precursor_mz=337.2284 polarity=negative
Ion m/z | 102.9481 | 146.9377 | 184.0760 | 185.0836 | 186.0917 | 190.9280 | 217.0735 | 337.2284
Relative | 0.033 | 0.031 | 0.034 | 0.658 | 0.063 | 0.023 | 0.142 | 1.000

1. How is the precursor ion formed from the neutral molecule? [M-H]-
2. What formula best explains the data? C22H30N2O
3. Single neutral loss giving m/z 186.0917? C10H17N
4. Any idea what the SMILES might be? Cc1[nH]c2c(C)cccc2c(=O)c1CN1CC2(C)CC1CC(C)(C)C2
5. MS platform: Orbitrap ID-X
6. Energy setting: stepped or merged NCE 20/60
